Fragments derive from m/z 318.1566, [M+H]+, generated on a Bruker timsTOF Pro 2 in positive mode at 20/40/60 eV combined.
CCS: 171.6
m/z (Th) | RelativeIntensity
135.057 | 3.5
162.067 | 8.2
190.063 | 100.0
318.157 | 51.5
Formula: C15H19N5O3
Fragments: 190.063 C9H8N3O2+; 162.067 C8H8N3O+; 135.057 C7H7N2O+
Smiles: COc1ccc2nc(C)c(C(=O)N3CC(=O)N(C)C(C)C3)n2n1
Name: 4-{6-methoxy-2-methylimidazo[1,2-b]pyridazine-3-carbonyl}-1,6-dimethylpiperazin-2-one
